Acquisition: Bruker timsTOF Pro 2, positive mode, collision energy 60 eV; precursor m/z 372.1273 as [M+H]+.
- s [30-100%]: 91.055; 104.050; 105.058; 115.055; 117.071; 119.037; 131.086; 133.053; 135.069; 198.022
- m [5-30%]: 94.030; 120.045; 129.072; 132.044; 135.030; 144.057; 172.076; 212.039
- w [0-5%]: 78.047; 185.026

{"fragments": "133.053 C8H7NO+, 117.071 C9H9+, 115.055 C9H7+, 104.050 C7H6N+, 91.055 C7H7+", "formula": "C20H21NO4S", "groups": "amide, benzene ring", "smiles": "CS(=O)(=O)c1ccc2c(c1)N(C(=O)CC1CC1c1ccccc1)CCO2"}
